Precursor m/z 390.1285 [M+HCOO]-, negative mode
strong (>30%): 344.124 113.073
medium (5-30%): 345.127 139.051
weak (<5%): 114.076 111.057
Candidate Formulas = C15H18F3N3O3 (+0.8 ppm), C13H20F5N3S (+1.4 ppm), C18H17F2N3O2 (+4.1 ppm), C12H27NO6S2 (+6.7 ppm); 67 CHNOPSFCl formulas within 10 ppm
Formula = C15H18F3N3O3
Groups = amide; methoxy; urea; benzene ring; trifluoromethyl
Smiles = COc1ccc(CNC(=O)NCC(=O)NC2CC2)c(C(F)(F)F)c1
Name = N-cyclopropyl-2-[({[4-methoxy-2-(trifluoromethyl)phenyl]methyl}carbamoyl)amino]acetamide
Instrument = Bruker timsTOF Pro 2
Collision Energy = 20 eV
Ccs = 187.5
